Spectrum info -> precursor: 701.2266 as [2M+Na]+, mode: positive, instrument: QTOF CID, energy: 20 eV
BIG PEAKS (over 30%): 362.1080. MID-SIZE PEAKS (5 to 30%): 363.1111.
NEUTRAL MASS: 339.1183
FORMULA: C19H15F2N3O
PRECURSOR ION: C38H30F4N6NaO2+
FRAGMENTS: 362.1080 C19H15F2N3NaO+
